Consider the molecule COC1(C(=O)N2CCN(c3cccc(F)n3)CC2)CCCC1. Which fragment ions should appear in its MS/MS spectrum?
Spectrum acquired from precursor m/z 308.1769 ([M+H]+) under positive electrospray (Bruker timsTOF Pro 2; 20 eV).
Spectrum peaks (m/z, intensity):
m/z | height
---: | ---:
308.177 | 17
276.152 | 100
248.156 | 10
208.089 | 34
182.110 | 63
180.094 | 8
139.067 | 3
99.081 | 94
95.050 | 43
CCS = 170.5
